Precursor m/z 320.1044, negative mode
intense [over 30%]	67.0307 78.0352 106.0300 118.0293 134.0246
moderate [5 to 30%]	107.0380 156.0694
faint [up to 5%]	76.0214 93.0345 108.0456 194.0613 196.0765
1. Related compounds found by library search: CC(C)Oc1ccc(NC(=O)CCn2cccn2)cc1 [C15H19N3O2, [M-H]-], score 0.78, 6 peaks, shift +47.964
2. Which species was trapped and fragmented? [M-H]-
3. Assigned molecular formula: C18H15N3O3
4. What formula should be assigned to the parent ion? C18H14N3O3-
5. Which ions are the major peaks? 196.0765 C13H10NO-, 156.0694 C10H8N2-, 134.0246 C7H4NO2-, 118.0293 C7H4NO-, 107.0380 C6H5NO-, 106.0300 C6H4NO-, 78.0352 C5H4N-, 67.0307 C3H3N2-
6. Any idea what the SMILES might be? O=C(Nc1ccc2c(c1)OCO2)c1ccc(Cn2ccnc2)cc1
7. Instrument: Bruker timsTOF Pro 2
8. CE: 60 eV
9. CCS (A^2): 184.0
